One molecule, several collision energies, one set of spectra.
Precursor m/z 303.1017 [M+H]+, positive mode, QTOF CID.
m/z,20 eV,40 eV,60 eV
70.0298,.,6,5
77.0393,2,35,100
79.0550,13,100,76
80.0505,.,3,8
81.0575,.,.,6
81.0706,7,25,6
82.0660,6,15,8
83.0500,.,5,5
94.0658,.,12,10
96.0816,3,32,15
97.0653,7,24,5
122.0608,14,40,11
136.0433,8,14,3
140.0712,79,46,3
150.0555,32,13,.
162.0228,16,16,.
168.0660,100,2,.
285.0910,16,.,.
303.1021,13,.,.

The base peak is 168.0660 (C8H10NO3+) when the collision energy is low and 77.0393 (C6H5+) when it is high.
Formula	C12H18N2O5S
Smiles	O=C(O)C1C2CCN(C(=O)N3CCS(=O)(=O)CC3)CC21
